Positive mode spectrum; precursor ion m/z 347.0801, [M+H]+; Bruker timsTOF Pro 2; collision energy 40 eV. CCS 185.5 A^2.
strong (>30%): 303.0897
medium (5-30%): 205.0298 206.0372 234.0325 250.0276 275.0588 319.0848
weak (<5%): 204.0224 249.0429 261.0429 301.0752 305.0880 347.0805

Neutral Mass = 346.0720
Candidate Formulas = C16H15FN4S2 (+1.8 ppm), C17H15ClN2O4 (+2.3 ppm), C14H17F2N2O2PS (+3.4 ppm), C9H19ClN4O6S (+4.2 ppm); 111 CHNOPSFCl formulas within 10 ppm
Formula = C17H15ClN2O4
Precursor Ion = C17H16ClN2O4+
Groups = carboxylic acid, amide, benzene ring, pyridine, pyrrolidine, aryl chloride
Smiles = c1(Oc2ccncc2)ccc(C(=O)N2CCCC2C(=O)O)cc1Cl
